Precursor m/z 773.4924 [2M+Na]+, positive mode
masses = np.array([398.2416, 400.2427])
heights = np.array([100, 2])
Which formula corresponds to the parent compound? C21H33N3O3
What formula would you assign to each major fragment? 398.2416 C21H33N3NaO3+
MS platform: Bruker timsTOF Pro 2
Energy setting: 60 eV
CCS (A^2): 274.8
